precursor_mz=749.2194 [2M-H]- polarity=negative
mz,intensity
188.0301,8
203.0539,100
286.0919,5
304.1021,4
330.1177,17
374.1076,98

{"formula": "C19H21NO5S", "fragments": "374.1076 C19H20NO5S-, 330.1177 C18H20NO3S-, 286.0919 C16H16NO2S-, 203.0539 C12H11OS-, 188.0301 C11H8OS-", "smiles": "COc1ccc(-c2cc(C(=O)N3CC(C)OC(C(=O)O)C3)sc2C)cc1", "instrument": "Bruker timsTOF Pro 2", "collision_energy": "60 eV", "ccs": "259.1"}
